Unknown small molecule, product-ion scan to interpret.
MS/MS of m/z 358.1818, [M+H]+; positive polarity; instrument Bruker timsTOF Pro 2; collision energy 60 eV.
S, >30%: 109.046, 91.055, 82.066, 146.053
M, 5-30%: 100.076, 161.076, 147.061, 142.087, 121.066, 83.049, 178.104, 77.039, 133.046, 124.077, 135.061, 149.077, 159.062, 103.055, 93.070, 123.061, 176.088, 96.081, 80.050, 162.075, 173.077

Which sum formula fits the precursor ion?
C21H25FNO3+
Which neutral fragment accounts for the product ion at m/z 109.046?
C14H19NO3
Molecular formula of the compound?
C21H24FNO3
Which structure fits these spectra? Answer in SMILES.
O(CC(=O)N1CCC(CO)(Cc2ccc(F)cc2)C1)c1cccc(C)c1
